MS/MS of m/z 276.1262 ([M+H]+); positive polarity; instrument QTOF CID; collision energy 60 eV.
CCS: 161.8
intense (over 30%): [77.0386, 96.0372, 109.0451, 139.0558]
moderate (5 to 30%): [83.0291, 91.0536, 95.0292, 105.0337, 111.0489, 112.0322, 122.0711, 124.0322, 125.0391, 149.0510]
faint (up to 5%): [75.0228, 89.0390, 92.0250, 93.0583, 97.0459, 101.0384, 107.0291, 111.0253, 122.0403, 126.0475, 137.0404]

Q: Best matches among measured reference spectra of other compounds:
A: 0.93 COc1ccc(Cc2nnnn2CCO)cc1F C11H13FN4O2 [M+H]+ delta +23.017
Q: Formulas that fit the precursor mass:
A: C10H15F2N5O2 (-1.7 ppm), C13H14FN5O (+2.5 ppm), C13H17N5S (-5.6 ppm), C10H20F3NO2S (+8.1 ppm), C8H17N7O2S (+9.0 ppm); 19 CHNOPSFCl formulas within 10 ppm
Q: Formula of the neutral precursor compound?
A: C13H14FN5O
Q: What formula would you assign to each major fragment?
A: 139.0558 C8H8FO+, 109.0451 C7H6F+, 105.0337 C7H5O+, 96.0372 C6H5F+, 95.0292 C6H4F+, 91.0536 C7H7+, 83.0291 C5H4F+, 77.0386 C6H5+
Q: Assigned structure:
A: O(C)c1ccc(Cc2nnnn2CCCC#N)cc1F
